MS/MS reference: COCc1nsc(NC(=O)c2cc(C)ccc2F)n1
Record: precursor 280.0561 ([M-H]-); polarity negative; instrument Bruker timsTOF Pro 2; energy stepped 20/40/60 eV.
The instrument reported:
177.047 | 100 / 280.057 | 41 <C12H11FN3O2S-> /
109.047 | 19 <C7H6F-> / 89.040 | 14 /
129.046 | 8 / 190.021 | 6
